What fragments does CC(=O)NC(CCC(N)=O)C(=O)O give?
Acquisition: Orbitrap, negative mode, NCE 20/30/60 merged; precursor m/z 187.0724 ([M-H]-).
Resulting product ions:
58.029(100.0) / 125.072(89.2) / 145.062(84.6) / 127.051(80.2) / 41.998(76.0) / 187.072(54.9) / 169.062(28.9) / 101.072(14.1) / 128.035(12.2) / 143.083(11.6) / 109.040(10.0) / 84.045(5.3)
